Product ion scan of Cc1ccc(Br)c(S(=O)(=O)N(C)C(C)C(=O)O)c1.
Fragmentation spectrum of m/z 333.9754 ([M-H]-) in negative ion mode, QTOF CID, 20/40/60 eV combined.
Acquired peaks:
> 30 %: [78.920 [Br-]; 232.927 [C7H6BrO2S-]]
5–30 %: [142.881; 261.954 [C8H9BrNO2S-]; 333.977 [C11H13BrNO4S-]]
